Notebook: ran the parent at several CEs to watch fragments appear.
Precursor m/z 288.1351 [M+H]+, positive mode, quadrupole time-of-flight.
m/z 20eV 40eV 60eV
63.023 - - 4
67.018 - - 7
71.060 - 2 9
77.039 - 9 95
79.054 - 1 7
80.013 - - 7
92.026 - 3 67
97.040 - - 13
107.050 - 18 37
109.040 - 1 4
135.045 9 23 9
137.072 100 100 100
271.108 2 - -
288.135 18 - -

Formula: C15H17N3O3
Smiles: c1c(CNC(=O)c2cccc(OC)c2)nn2c1OCCC2
